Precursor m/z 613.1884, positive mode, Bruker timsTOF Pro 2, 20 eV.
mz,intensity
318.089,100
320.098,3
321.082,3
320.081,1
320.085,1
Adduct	[2M+Na]+
Formula	C13H17N3O3S
